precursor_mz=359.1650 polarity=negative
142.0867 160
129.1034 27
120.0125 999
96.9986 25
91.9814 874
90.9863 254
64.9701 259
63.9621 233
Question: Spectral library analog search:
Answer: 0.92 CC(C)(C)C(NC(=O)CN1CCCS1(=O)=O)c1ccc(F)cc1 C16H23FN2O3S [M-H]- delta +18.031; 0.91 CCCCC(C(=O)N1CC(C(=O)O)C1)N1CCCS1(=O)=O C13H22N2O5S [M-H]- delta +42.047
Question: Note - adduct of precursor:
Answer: [M-H]-
Question: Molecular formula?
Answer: C16H28N2O5S
Question: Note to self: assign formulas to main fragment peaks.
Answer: 120.0125 C3H6NO2S-; 91.9814 CH2NO2S-; 90.9863 C2H3O2S-; 64.9701 HO2S-; 63.9621 O2S-
Question: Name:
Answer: rac-(3R,4R)-1-[2-(1,1-dioxo-1lambda6,2-thiazolidin-2-yl)hexanoyl]-3,4-dimethylpyrrolidine-3-carboxylic acid
Question: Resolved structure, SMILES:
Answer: CCCCC(C(=O)N1CC(C)C(C)(C(=O)O)C1)N1CCCS1(=O)=O
Question: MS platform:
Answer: Bruker timsTOF Pro 2
Question: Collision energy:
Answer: 60 eV
Question: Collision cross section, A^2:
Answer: 183.9
